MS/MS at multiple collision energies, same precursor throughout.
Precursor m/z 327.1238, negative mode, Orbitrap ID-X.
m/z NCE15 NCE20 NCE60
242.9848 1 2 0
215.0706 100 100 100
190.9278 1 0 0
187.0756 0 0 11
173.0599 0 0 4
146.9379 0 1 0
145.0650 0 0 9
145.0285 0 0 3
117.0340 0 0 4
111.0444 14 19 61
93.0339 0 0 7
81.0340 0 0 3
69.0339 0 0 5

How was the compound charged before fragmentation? [M-H]-
Major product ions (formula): 215.0706 C13H11O3-; 187.0756 C12H11O2-; 111.0444 C6H7O2-
Identify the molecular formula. C19H20O5
So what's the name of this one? 2,2'-(4-Hydroxybenzylidene)bis(3-hydroxy-2-cyclohexene-1-one)
In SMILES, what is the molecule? c1(O)ccc(C(C2=C(O)CCCC2=O)C2=C(O)CCCC2=O)cc1
